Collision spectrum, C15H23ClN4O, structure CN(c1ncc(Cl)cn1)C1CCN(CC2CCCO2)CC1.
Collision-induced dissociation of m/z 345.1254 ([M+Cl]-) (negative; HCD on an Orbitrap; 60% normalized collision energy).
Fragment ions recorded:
41.0027 [0.19] C2HO-
106.0656 [0.19] C7H8N-
120.0812 [1.00]
155.0158 [0.02]
170.0272 [0.43]
